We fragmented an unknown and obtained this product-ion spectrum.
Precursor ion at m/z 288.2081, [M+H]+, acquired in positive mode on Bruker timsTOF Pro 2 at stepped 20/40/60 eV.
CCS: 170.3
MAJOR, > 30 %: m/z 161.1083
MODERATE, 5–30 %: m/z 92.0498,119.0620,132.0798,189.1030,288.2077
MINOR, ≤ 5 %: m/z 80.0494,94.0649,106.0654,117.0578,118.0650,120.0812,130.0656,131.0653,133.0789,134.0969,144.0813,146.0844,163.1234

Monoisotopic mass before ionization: 287.1998. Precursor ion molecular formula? C17H26N3O+. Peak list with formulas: 189.1030 C11H13N2O+; 161.1083 C10H13N2+; 92.0498 C6H6N+. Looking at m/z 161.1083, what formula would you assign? C10H13N2+. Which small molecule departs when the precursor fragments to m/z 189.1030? C6H13N. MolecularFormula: C17H25N3O. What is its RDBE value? 7. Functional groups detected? amide; tertiary amine; pyridine; piperidine. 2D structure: N(CC(=O)N1CCCC(C)C1)(Cc1ccccn1)C1CC1.
